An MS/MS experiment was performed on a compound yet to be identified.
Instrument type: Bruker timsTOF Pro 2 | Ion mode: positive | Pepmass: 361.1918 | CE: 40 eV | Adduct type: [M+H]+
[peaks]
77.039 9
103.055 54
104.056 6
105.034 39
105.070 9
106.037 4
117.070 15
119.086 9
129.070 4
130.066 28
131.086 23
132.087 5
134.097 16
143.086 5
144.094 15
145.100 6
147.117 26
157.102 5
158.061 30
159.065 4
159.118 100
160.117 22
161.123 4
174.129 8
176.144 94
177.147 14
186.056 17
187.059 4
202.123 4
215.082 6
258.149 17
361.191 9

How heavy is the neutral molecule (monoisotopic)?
360.1838
Can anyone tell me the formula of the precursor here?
C23H25N2O2+
Are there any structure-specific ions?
77.039 = phenyl
Give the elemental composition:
C23H24N2O2
Groups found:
amide, benzene ring
SMILES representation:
CC(C)c1cccc2c1CCN(C(=O)Cc1coc(-c3ccccc3)n1)C2
